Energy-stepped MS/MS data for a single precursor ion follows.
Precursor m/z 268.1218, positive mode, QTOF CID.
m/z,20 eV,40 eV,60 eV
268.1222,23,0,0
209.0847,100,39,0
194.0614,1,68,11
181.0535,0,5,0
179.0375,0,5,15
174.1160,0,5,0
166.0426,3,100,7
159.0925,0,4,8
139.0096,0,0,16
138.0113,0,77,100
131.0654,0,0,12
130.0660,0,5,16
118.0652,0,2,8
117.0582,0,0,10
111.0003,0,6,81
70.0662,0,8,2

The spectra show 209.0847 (C11H14ClN2+) as the strongest signal at low energy, with 138.0113 (C7H5ClN+) taking its place at high energy.
Adduct: [M+H]+
Fragments: 209.0847 C11H14ClN2+, 179.0375 C9H8ClN2+, 166.0426 C9H9ClN+, 138.0113 C7H5ClN+, 130.0660 C9H8N+, 117.0582 C8H7N+, 111.0003 C6H4Cl+
Formula: C13H18ClN3O
Smiles: NC(=O)CCN1CCN(c2ccccc2Cl)CC1
Name: 3-[4-(2-chlorophenyl)piperazin-1-yl]propanamide
